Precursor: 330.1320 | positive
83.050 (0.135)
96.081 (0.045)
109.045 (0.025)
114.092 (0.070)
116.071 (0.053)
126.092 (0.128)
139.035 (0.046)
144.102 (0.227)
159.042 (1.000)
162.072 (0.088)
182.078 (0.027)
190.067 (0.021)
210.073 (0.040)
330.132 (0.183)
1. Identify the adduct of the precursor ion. [M+H]+
2. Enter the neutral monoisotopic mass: 329.1239
3. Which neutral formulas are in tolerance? C11H22ClF2N5S (-1.6 ppm), C16H18F3NO3 (+2.6 ppm), C10H21ClFN5O4 (-5.7 ppm), C9H21F2N7S2 (-6.3 ppm); 51 CHNOPSFCl formulas within 10 ppm
4. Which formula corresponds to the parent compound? C16H18F3NO3
5. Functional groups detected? amide, benzene ring, morpholine, trifluoromethyl
6. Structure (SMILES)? O=C(Cc1ccccc1C(F)(F)F)N1CCOCC12CCOC2
7. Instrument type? Bruker timsTOF Pro 2
8. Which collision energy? 40 eV
9. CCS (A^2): 165.2
